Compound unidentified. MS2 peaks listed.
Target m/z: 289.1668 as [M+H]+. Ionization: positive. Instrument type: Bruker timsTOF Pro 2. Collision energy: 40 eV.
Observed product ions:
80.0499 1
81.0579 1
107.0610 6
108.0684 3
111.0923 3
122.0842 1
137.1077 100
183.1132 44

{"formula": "C15H20N4O2", "groups": "amide; alcohol; pyridine; pyrazole", "smiles": "Cc1nn(C)c(C)c1C(C)C(=O)Nc1cnccc1CO"}
